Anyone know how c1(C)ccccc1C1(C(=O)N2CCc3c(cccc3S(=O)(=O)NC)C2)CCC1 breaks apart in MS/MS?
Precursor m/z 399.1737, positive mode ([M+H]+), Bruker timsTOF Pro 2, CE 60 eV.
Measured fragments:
117.070 100
115.055 91
131.086 90
119.086 81
91.055 67
129.070 40
103.055 40
116.062 35
